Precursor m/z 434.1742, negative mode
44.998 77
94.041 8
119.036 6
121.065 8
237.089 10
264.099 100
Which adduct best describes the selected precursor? [M+HCOO]-. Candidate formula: C21H20FN7. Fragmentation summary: 264.099 C13H10N7-, 237.089 C12H9N6-, 94.041 C4H4N3-. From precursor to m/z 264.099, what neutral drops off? C9H11FO2. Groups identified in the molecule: benzene ring; pyridine; pyrazole; aryl fluoride. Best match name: ilginatinib. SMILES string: CC(Nc1cc(-c2cnn(C)c2)cc(Nc2cnccn2)n1)c1ccc(F)cc1. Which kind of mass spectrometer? Orbitrap ID-X. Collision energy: 60% (normalized).
